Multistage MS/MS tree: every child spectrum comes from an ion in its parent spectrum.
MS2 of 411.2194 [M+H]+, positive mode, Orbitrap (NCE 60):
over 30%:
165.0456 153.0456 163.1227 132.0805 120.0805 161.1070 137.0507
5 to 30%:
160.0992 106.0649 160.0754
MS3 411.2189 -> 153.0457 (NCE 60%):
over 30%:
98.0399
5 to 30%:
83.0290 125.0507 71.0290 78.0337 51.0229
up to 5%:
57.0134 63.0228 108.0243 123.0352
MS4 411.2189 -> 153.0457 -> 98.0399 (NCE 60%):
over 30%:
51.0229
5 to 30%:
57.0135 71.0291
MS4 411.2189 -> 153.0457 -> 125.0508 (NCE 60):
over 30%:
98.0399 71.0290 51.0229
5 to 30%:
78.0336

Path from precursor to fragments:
C23H28FN4O2+ -(C16H22N2O)-> C7H6FN2O+ -(C2HNO)-> C5H5FN+
C23H28FN4O2+ -(C16H22N2O)-> C7H6FN2O+ -(CO)-> C6H6FN2+
1. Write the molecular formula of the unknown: C23H27FN4O2
2. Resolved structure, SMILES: CC(C)(C)n1c(=O)c2ccc(F)cc2n1CC(=O)N1CCN(c2ccccc2)CC1
3. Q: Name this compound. 2-TERT-BUTYL-6-FLUORO-1-[2-OXO-2-(4-PHENYLPIPERAZIN-1-YL)ETHYL]-2,3-DIHYDRO-1H-INDAZOL-3-ONE
